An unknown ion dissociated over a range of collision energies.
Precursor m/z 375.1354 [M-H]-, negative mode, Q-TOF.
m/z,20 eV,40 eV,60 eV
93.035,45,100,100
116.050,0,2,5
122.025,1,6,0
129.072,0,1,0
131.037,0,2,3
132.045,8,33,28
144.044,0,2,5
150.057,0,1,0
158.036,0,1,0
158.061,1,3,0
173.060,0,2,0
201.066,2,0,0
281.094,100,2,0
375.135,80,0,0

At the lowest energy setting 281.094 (C16H13N2O3-) is the base peak; at the highest, 93.035 (C6H5O-) is.
{"fragments": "281.094 C16H13N2O3-, 132.045 C8H6NO-, 93.035 C6H5O-", "formula": "C22H20N2O4", "smiles": "O=C(NCCN1C(=O)Cc2ccccc21)c1occc1COc1ccccc1"}
